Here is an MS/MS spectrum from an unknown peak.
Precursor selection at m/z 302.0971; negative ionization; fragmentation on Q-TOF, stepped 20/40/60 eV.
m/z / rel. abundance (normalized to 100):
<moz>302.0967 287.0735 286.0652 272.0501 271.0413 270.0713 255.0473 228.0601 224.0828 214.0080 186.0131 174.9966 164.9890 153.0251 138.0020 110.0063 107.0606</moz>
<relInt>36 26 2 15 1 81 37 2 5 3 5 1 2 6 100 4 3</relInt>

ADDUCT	[M-H]-
NEUTRAL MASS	303.1041
FORMULA	C15H17N3O2S
SMILES	COc1cc(SC)ccc1NC(=O)c1cc(C2CC2)[nH]n1
